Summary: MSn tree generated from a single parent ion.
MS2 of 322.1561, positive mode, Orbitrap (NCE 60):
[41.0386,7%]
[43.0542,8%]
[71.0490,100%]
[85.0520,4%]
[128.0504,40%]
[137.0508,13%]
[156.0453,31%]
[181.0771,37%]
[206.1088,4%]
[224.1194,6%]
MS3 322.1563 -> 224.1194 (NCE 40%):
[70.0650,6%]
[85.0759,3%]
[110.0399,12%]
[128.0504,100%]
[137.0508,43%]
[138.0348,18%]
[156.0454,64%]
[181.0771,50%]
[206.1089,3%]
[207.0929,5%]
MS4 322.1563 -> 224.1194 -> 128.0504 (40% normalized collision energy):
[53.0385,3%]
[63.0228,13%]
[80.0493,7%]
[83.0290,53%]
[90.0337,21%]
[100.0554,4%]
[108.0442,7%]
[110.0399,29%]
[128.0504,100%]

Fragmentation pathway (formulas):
C16H21FN3O3+ -(C5H6O2)-> C11H15FN3O+
How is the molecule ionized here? [M+H]+
Write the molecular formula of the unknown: C16H20FN3O3
Deduced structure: Cc1cnc(C(=O)N2CCN(C(=O)C3CCCO3)CC2)c(F)c1
